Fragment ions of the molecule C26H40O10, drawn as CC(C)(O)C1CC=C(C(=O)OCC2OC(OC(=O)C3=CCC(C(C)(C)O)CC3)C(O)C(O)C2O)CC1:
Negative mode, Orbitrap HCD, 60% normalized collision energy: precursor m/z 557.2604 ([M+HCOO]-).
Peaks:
{44.998 | 100 [CHO2-] / 125.060 | 17 [C7H9O2-] / 139.076 | 24 [C8H11O2-] / 183.102 | 56 [C10H15O3-]}
